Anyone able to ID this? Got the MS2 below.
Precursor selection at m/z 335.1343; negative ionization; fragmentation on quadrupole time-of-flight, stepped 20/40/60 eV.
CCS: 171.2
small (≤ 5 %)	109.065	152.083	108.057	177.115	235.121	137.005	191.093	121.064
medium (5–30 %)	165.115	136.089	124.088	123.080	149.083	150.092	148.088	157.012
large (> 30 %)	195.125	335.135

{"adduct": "[M-H]-", "neutral_mass": "336.1409", "precursor_ion": "C13H18F3N4O3-", "fragments": "195.125 C9H15N4O-, 165.115 C8H13N4-, 149.083 C7H9N4-, 148.088 C8H10N3-, 124.088 C6H10N3-", "formula": "C13H19F3N4O3", "rdbe": "5", "groups": "amide, morpholine, trifluoromethyl", "smiles": "CC(C)c1n[nH]c(C2CN(C(=O)COCC(F)(F)F)CCO2)n1"}
